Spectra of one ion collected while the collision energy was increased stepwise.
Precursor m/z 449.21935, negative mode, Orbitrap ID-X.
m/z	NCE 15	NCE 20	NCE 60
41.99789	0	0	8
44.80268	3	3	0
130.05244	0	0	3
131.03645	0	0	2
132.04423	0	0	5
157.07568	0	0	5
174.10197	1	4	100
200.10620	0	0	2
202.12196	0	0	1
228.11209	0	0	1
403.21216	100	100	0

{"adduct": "[M+HCOO]-", "fragments": "403.21216 C24H27N4O2-", "formula": "C24H28N4O2", "smiles": "c1(CCCNC(=O)C(CC(C)C)N2Cc3ccccc3C2=O)nc2ccccc2[nH]1"}
